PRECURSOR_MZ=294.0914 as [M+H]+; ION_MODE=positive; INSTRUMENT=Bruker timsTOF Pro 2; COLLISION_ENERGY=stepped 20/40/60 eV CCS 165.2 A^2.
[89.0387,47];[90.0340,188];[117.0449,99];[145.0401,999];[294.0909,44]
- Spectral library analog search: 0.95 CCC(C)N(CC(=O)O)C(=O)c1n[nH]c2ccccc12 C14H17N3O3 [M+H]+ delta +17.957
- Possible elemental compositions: C13H15N3O3S (+2.4 ppm), C11H17FNO5P (+4.4 ppm), C9H15N3O8 (-6.1 ppm); 42 CHNOPSFCl formulas within 10 ppm
- What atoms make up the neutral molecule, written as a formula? C13H15N3O3S
- Assign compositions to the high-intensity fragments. 145.0401 C8H5N2O+; 117.0449 C7H5N2+
- Total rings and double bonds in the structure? 8
- SMILES: CC1CN(C(=O)c2n[nH]c3ccccc23)CCS1(=O)=O
